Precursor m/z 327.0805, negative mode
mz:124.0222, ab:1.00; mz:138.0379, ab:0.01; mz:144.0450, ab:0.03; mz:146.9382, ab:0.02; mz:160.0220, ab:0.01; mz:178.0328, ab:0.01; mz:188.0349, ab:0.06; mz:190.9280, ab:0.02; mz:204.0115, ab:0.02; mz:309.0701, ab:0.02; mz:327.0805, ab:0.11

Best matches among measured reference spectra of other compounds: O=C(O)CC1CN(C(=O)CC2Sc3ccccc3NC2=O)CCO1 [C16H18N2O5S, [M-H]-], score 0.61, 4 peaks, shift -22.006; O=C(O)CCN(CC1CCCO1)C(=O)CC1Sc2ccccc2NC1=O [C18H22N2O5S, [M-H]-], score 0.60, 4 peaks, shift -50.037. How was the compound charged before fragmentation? [M-H]-. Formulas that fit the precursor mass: C17H16N2O3S (-1.2 ppm), C14H14F2N2O5 (+2.1 ppm), C11H18ClF5O3 (+4.0 ppm); 41 CHNOPSFCl formulas within 5 ppm. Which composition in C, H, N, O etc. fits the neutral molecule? C17H16N2O3S. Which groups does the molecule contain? amide; lactam; methoxy; thioether; benzene ring. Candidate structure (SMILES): COc1ccccc1NC(=O)CC1Sc2ccccc2NC1=O. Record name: N-(2-methoxyphenyl)-2-(3-oxo-3,4-dihydro-2H-1,4-benzothiazin-2-yl)acetamide. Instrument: Orbitrap ID-X. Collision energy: 20% (normalized).
